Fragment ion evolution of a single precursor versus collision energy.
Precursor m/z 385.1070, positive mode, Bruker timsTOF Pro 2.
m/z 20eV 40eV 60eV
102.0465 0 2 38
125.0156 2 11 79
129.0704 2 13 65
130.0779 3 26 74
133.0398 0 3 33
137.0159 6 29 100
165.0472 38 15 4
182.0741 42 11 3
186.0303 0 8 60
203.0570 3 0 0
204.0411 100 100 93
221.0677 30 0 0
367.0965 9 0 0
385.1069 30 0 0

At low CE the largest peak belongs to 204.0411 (C9H6N3O3+); by high CE, 137.0159 (C8H6Cl+) is largest.
1. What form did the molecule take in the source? [M+H]+
2. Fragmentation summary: 221.0677 C9H9N4O3+, 204.0411 C9H6N3O3+, 186.0303 C9H4N3O2+, 182.0741 C10H13ClN+, 165.0472 C10H10Cl+, 137.0159 C8H6Cl+, 130.0779 C10H10+, 129.0704 C10H9+
3. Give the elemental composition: C19H17ClN4O3
4. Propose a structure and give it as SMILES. Cc1cc(C(=O)NCC2(c3ccc(Cl)cc3)CC2)nc2nc(O)[nH]c(=O)c12
